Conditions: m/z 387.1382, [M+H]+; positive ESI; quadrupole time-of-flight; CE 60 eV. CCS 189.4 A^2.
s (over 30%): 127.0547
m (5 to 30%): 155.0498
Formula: C20H22N2O4S
Smiles: O=C(c1ccc2ccccc2c1)N1CCN(C(=O)C2CCS(=O)(=O)C2)CC1
